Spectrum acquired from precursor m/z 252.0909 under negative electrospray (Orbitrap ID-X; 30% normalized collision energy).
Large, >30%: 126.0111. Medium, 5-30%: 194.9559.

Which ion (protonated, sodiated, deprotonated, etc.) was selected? [M-H]-. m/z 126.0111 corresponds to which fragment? C6H5ClN-. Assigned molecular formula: C12H16ClN3O. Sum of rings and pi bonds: 6. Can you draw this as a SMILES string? O=C(Nc1cccc(Cl)c1)NC1CCNCC1.
